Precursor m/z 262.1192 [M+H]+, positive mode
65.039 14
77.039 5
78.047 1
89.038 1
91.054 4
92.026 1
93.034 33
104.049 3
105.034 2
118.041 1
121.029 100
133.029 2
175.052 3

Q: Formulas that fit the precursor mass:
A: C13H15N3O3 (+2.2 ppm), C10H19ClF3NO (+4.6 ppm), C9H19F3NO2P (+5.3 ppm), C7H16N7O2P (+6.2 ppm); 15 CHNOPSFCl formulas within 10 ppm
Q: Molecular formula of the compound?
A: C13H15N3O3
Q: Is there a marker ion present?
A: 77.039 = phenyl
Q: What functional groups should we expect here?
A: amide; benzene ring
Q: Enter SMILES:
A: CCCNC(=O)COc1ccccc1-c1nnco1
Q: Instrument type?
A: Bruker timsTOF Pro 2
Q: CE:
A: 60 eV
Q: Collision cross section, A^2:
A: 156.3
